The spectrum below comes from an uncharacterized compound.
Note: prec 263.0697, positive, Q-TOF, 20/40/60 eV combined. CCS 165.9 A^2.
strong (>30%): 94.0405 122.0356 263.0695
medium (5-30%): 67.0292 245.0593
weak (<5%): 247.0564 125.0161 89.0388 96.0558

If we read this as [M+H]+, the neutral should be 263.0697 - 1.0073 = 262.0624 Da.
Accurate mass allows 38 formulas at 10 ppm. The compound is C12H11ClN4O (+1.1 ppm, 9 rings plus double bonds).
Fragment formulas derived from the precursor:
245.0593 C12H10ClN4+, loss of water (H2O)
122.0356 C5H4N3O+, loss of C7H8ClN
94.0405 C4H4N3+, loss of C8H8ClNO
Assign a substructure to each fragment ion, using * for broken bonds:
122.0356 *C(=O)c1nccnc1N
94.0405 *c1nccnc1N
Output: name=3-amino-N-(3-chloro-4-methylphenyl)pyrazine-2-carboxamide; formula=C12H11ClN4O; smiles=Cc1ccc(NC(=O)c2nccnc2N)cc1Cl
